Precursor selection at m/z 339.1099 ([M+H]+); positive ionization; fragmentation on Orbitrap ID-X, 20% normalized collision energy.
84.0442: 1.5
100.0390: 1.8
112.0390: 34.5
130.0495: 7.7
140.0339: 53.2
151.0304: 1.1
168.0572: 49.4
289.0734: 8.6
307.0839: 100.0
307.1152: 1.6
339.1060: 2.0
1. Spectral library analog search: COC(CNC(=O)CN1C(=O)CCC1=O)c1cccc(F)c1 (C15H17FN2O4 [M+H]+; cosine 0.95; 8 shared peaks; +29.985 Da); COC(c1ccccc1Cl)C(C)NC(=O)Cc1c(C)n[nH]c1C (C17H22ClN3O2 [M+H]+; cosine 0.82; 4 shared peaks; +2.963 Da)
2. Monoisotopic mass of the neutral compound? 338.1033
3. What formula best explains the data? C16H19ClN2O4
4. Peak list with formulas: 307.0839 C15H16ClN2O3+; 168.0572 C9H11ClN+; 140.0339 C6H6NO3+
5. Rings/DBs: 8
6. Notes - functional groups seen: amide, imide, methoxy, benzene ring, aryl chloride
7. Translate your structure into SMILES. COC(C)(CNC(=O)CN1C(=O)CCC1=O)c1cccc(Cl)c1
